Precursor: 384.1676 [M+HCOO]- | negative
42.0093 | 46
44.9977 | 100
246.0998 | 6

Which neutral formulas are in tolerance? C18H21N5O2 (-0.4 ppm), C15H25ClF3N3 (+1.4 ppm), C13H24F3N5S (-3.1 ppm), C13H21F4N5O (+3.5 ppm); 16 CHNOPSFCl formulas within 5 ppm. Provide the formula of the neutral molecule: C18H21N5O2. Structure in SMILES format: CCOc1cc(CNc2nnnn2C)ccc1OCc1ccccc1. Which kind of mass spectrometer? Orbitrap ID-X. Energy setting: 60% (normalized).
